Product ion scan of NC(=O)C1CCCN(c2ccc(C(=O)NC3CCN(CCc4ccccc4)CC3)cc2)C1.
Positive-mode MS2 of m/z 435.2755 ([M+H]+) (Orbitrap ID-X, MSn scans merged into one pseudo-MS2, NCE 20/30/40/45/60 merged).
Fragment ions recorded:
strong (>30%): 231.113
medium (5-30%): 117.057 130.065 158.096 159.104 435.275
weak (<5%): 80.049 91.054 104.050 132.081 143.073 186.091
